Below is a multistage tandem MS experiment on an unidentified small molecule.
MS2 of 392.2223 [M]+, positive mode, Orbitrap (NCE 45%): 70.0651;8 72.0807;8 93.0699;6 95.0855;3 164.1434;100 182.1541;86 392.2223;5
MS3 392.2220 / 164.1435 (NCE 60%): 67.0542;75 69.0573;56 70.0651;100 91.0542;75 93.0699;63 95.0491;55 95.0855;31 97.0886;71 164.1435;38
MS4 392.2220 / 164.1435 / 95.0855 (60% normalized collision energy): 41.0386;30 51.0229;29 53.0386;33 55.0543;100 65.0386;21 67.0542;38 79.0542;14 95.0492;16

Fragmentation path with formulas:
C25H30NO3+, minus C14H12O3 gives C11H18N+, minus C4H7N gives C7H11+
{"formula": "C25H30NO3+", "smiles": "O=C(OC1CC2CCC(C1)[N+]21CCCC1)C(O)(c1ccccc1)c1ccccc1", "name": "Trospium"}
